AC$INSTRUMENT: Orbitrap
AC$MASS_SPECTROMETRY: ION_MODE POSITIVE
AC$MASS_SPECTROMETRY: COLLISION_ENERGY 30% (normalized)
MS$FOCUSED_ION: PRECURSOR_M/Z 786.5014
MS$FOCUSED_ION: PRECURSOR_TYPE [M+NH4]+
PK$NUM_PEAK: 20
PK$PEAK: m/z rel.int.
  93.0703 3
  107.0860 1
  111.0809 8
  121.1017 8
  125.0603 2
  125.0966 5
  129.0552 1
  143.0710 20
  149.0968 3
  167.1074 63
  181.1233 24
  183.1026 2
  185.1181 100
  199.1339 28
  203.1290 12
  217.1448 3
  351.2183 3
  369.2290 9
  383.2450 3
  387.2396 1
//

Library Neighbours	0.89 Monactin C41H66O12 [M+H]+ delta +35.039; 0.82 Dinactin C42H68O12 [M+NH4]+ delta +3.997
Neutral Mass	768.4660
Formula	C41H68O13
Class	Organic acids and derivatives > Carboxylic acids and derivatives > Tetracarboxylic acids and derivatives
Smiles	CCC(O)CC1CCC(C(C)C(=O)OC(C)CC2CCC(C(C)C(=O)OC(C)CC3CCC(C(C)C(=O)OC(C)CC4CCC(C(C)C(=O)O)O4)O3)O2)O1
